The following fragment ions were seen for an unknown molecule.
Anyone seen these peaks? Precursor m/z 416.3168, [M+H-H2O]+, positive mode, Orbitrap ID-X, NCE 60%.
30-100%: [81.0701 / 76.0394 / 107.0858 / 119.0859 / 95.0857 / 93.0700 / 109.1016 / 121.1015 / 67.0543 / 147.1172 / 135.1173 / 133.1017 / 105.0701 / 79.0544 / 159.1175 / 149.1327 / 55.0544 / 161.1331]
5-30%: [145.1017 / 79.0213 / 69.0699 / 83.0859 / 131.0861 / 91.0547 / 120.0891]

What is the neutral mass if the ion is [M+H-H2O]+? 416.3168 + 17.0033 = 433.3201 Da.
Considering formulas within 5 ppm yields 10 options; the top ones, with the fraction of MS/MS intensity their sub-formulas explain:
C19H43N7O2S +0.4 ppm, 83%
C26H43NO4 +2.0 ppm, 96%
C24H40FN5O -3.7 ppm, 87%
C20H44N5O3P +4.4 ppm, 88%
Highest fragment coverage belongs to C26H43NO4, which deviates by +2.0 ppm and has RDBE 6.
Peak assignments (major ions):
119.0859 C9H11+, loss of C17H31NO3
109.1016 C8H13+, loss of C18H29NO3
107.0858 C8H11+, loss of C18H31NO3
95.0857 C7H11+, loss of C19H31NO3
93.0700 C7H9+, loss of C19H33NO3
81.0701 C6H9+, loss of C20H33NO3
76.0394 C2H6NO2+, loss of C24H36O
The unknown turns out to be Glycolithocholic acid; its formula is C26H43NO4 and its SMILES is CC(CCC(=O)NCC(=O)O)C1CCC2C3CCC4CC(O)CCC4(C)C3CCC12C.
Biosynthetic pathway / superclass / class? Terpenoids / Steroids
What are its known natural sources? Homo sapiens
